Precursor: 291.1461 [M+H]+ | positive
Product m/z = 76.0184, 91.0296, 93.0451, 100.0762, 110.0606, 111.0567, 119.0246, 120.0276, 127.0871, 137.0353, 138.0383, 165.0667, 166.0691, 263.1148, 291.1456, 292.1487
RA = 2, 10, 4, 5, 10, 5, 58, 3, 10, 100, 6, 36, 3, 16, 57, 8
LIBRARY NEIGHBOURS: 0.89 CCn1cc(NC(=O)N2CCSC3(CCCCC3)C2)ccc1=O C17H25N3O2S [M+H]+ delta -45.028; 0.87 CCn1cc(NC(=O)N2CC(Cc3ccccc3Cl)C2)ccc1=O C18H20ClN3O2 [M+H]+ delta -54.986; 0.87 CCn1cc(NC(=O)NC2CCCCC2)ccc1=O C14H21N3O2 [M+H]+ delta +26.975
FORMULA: C14H18N4O3
FRAGMENTS: 263.1148 C12H15N4O3+, 165.0667 C8H9N2O2+, 137.0353 C6H5N2O2+, 119.0246 C6H3N2O+, 110.0606 C6H8NO+
SMILES: CCOc1ccc(NC(=O)Nc2c(C)noc2CC)cn1
NAME: 1-(6-ethoxypyridin-3-yl)-3-(5-ethyl-3-methyl-1,2-oxazol-4-yl)urea
INSTRUMENT: Bruker timsTOF Pro 2
COLLISION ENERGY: stepped 20/40/60 eV
CCS: 174.7
